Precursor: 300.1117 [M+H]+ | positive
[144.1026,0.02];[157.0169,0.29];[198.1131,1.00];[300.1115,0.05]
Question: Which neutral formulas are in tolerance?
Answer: C13H18ClN3O3 (+2.5 ppm), C11H14FN5O4 (+4.8 ppm), C8H19Cl2N7O (+5.4 ppm), C10H22ClN3O3S (-8.7 ppm); 33 CHNOPSFCl formulas within 10 ppm
Question: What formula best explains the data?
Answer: C13H18ClN3O3
Question: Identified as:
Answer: 3-(4-chloro-1H-pyrazol-1-yl)-1-{2,9-dioxa-6-azaspiro[4.5]decan-6-yl}propan-1-one
Question: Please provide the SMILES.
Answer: O=C(CCn1cc(Cl)cn1)N1CCOCC12CCOC2
Question: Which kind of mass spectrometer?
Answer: Bruker timsTOF Pro 2
Question: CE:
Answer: 20 eV
Question: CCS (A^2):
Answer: 166.8
